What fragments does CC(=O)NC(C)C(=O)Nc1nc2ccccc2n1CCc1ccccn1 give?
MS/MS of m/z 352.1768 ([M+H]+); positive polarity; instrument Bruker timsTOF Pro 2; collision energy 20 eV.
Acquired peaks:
BEGIN PEAKS
productMz:106.0662; y:34
productMz:134.0722; y:42
productMz:229.1093; y:4
productMz:239.1300; y:2
productMz:247.1196; y:100
productMz:352.1778; y:7
END PEAKS
